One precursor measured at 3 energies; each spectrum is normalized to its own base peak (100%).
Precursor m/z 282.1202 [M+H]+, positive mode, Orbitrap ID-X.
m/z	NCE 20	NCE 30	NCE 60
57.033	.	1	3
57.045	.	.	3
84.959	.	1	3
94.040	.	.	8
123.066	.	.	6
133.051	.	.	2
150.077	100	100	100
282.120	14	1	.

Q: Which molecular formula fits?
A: C11H15N5O4
Q: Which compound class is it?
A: Nucleosides, nucleotides, and analogues > Purine nucleosides
Q: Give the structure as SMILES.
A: CNc1ncnc2c1ncn2C1OC(CO)C(O)C1O
Q: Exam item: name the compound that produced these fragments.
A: N6-Methyladenosine
